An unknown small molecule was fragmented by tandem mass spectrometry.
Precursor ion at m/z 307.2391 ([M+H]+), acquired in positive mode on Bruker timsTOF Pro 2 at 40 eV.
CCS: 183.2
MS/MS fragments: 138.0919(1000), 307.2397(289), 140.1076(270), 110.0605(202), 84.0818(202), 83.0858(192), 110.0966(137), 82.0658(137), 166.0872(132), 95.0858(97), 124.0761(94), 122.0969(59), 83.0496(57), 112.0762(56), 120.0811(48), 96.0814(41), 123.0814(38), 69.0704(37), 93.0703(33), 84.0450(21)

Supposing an [M+H]+ ion, M works out to 307.2391 - 1.0073 = 306.2318 Da.
Of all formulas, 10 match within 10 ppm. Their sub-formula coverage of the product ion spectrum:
C11H30N8S +1.3 ppm, 27%
C18H30N2O2 +3.6 ppm, 93%
C13H28F2N6 -8.3 ppm, 22%
C11H27FN8O +8.6 ppm, 37%
C23H30 -9.6 ppm, 13%
Peak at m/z 166.0872: consistent with C9H12NO2+ from C18H30N2O2, impossible for C11H27FN8O.
Fragment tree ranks C18H30N2O2 first (+3.6 ppm, RDBE 5).
Can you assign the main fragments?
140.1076 C8H14NO+, loss of C10H17NO
138.0919 C8H12NO+, loss of C10H19NO
110.0966 C7H12N+, loss of C11H19NO2
110.0605 C6H8NO+, loss of C12H23NO
84.0818 C5H10N+, loss of C13H21NO2
83.0858 C6H11+, loss of C12H20N2O2
82.0658 C5H8N+, loss of C13H23NO2
What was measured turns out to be CCc1noc(CC)c1CC(=O)NCC1(CC)CCCCC1, i.e. C18H30N2O2.
